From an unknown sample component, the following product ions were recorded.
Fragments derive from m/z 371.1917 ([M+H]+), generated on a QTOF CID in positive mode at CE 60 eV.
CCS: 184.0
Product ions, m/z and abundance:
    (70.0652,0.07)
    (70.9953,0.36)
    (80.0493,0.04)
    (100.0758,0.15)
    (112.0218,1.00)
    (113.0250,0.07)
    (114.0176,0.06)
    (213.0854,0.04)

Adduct [M+H]+ -> M = 371.1917 - 1.0073 = 370.1844 Da
formula_candidates=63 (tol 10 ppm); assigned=C17H27FN4O2S; error=+1.5 ppm; rdbe=6
Here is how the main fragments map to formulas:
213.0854 C10H14FN2S+, loss of C7H14N2O2
112.0218 C5H6NS+, loss of C12H22FN3O2
100.0758 C5H10NO+, loss of C12H18FN3OS; methylene-morpholinium
80.0493 C5H6N+, loss of C12H22FN3O2S
70.0652 C4H8N+, loss of C13H20FN3O2S; pyrrolinium (proline/pyrrolidine immonium)
Possible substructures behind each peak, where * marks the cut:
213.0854 *CC1CC(F)CN1Cc1csc(C)n1
112.0218 *Cc1csc(C)n1
100.0758 *C1CN(C)CCO1
70.0652 *CCN(C)C*
The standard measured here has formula C17H27FN4O2S and structure C1(F)CC(CN(C)C(=O)C2CN(C)CCO2)N(Cc2csc(C)n2)C1.
